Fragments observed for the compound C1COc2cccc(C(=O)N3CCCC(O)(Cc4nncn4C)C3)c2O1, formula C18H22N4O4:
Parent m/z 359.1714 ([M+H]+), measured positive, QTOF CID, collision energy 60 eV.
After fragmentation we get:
77.0391 : 11 "C6H5+"; 79.0183 : 2 "C5H3O+"; 79.0548 : 10 "C6H7+"; 93.0341 : 3 "C6H5O+"; 96.0813 : 3 "C6H10N+"; 107.0132 : 56 "C6H3O2+"; 107.0496 : 16 "C7H7O+"; 121.0289 : 6 "C7H5O2+"; 135.0445 : 11 "C8H7O2+"; 137.0237 : 6 "C7H5O3+"; 163.0393 : 100 "C9H7O3+"
CCS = 181.5
